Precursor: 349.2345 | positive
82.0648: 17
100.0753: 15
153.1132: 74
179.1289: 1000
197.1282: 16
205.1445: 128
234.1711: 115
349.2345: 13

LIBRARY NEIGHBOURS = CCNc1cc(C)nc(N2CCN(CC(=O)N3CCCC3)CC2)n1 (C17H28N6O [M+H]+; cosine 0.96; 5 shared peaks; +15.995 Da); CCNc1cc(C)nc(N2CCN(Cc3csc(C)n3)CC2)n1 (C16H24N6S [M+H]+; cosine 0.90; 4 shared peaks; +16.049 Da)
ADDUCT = [M+H]+
FORMULA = C17H28N6O2
RDBE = 7
SMILES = Cc1cc(N(C)C)nc(N2CCN(CC(=O)N3CCOCC3)CC2)n1
INSTRUMENT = Orbitrap ID-X
COLLISION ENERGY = NCE 45%
